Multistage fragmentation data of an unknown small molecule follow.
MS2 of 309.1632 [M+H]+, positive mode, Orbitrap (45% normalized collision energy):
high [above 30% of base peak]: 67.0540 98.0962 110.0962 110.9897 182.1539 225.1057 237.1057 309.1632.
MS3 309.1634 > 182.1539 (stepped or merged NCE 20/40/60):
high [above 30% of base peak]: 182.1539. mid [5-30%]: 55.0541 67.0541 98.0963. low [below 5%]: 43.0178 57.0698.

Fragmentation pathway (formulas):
C16H25N2O2S+ -(C5H5NOS)-> C11H20NO+
FORMULA: C16H24N2O2S
SMILES: C1CC(N2CCC(CNC(=O)c3cccs3)CC2)CCO1
